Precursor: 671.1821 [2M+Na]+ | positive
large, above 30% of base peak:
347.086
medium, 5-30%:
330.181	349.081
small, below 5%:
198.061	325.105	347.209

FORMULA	C15H20N2O2S2
SMILES	CN(Cc1cccs1)C(=O)C1CSCN1C(=O)C1CCC1
INSTRUMENT	Bruker timsTOF Pro 2
COLLISION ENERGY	40 eV
CCS	242.3
